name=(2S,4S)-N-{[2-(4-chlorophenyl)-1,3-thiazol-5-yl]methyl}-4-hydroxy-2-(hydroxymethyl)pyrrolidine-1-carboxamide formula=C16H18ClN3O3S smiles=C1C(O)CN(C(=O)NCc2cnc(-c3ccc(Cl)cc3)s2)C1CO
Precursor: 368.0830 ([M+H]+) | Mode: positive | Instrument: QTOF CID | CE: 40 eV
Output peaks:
251.004 100
207.999 49
195.999 20
144.066 17
126.056 7
118.087 5
100.076 5
82.066 3
CCS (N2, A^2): 190.9
